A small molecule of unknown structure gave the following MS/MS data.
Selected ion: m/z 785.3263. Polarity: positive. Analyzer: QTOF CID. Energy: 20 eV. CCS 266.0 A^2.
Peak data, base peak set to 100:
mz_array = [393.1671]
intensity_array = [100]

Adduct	[2M+H]+
Precursor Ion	C40H41N12O6+
Formula	C20H20N6O3
Groups	amide; benzene ring; pyridine; morpholine
Smiles	O1CCN(C(=O)c2cc(NC(=O)c3ccnc(-n4cncn4)c3)ccc2C)CC1
